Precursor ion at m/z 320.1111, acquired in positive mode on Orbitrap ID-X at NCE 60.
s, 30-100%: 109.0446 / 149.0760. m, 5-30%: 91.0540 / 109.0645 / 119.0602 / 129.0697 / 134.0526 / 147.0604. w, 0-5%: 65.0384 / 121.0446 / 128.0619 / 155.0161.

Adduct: [M+H]+
Based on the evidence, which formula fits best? C17H18FNO2S
For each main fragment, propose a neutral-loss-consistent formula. 149.0760 C10H10F+; 134.0526 C9H7F+; 129.0697 C10H9+; 109.0446 C7H6F+; 91.0540 C7H7+
Structure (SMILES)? Cc1ccc(S(=O)(=O)N2CCCC2c2ccc(F)cc2)cc1
So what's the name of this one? Ro 67-7476
